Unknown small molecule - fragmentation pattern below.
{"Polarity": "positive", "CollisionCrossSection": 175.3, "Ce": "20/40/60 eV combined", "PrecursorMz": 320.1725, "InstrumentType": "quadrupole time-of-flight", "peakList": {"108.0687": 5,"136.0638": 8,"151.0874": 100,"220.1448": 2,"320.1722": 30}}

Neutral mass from [M+H]+: 320.1725 - 1.0073 = 319.1652 Da.
Candidate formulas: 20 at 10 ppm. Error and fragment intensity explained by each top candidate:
C15H21N5O3 +2.5 ppm, 100%
C10H22ClN9O +5.1 ppm, 100%
C9H22N9O2P +5.7 ppm, 100%
C10H21F4N5O2 +6.5 ppm, 100%
Candidate C15H21N5O3 preferred (+2.5 ppm, RDBE 8); candidates such as C10H22ClN9O achieve the same coverage only with more heteroatom kinds.
Going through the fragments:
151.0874 C8H11N2O+, loss of C7H11N3O2
108.0687 C6H8N2+, loss of C9H14N3O3
The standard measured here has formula C15H21N5O3 and structure CC(C)c1cc(C(=O)NC2COCC2Oc2cn[nH]c2)nn1C.
